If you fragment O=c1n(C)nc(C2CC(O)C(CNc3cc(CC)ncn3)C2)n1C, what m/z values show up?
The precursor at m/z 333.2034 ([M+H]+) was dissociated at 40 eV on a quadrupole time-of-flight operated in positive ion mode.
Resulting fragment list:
mz,intensity,formula
114.0670,144,C4H8N3O+
124.0881,338,C6H10N3+
126.0674,118,C5H8N3O+
135.0928,152,C8H11N2+
136.0878,817,C7H10N3+
164.0827,105,C8H10N3O+
177.0906,57,
192.1141,999,C10H14N3O+
315.1940,197,C16H23N6O+
333.2042,126,C16H25N6O2+
CCS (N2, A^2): 192.4
